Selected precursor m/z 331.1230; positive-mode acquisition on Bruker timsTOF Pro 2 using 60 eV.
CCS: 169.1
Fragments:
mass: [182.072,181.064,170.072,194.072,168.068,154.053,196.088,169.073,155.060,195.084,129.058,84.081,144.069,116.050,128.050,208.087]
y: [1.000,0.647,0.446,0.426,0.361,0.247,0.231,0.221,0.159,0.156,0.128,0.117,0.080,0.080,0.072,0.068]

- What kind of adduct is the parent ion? [M+H]+
- Exact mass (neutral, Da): 330.1150
- Precursor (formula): C16H19N4O2S+
- Assigned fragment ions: 194.072 C12H8N3+; 182.072 C11H8N3+; 170.072 C10H8N3+
- Note: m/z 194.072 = C12H8N3+
- Which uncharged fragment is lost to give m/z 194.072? C4H11NO2S
- Which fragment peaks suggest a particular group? 84.081 = tetrahydropyridinium (piperidine type)
- Predicted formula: C16H18N4O2S
- Sum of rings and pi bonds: 10
- Groups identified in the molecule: aniline nitrogen; nitrile; sulfonamide; benzene ring; pyridine; piperidine
- Propose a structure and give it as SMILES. CS(=O)(=O)NC1CCCN(c2c(C#N)cnc3ccccc23)C1
